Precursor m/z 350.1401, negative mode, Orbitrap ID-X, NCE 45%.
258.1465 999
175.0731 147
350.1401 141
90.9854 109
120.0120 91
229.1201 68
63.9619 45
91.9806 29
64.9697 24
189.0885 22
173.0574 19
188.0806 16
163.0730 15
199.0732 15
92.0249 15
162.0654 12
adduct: [M-H]-
neutral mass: 351.1477
formula: C14H21N7O2S
smiles: C1CN(c2nnc(-c3ccn[nH]3)n2C)CCC1N1CCCS1(=O)=O
